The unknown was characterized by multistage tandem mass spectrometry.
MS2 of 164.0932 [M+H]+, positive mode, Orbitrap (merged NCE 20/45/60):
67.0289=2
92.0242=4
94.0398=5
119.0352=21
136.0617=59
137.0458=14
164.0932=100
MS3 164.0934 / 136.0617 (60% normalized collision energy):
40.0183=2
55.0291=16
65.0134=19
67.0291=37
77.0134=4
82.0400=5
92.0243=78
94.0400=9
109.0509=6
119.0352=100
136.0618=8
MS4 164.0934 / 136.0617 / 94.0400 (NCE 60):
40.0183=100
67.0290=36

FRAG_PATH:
C7H10N5+, minus C2H4 gives C5H6N5+, minus CH2N2 gives C4H4N3+
1. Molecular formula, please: C7H9N5
2. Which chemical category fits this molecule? Imidazopyrimidines / Purines and purine derivatives
3. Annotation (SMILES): CCn1cnc2c(N)ncnc21
4. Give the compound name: 9-Ethyladenine
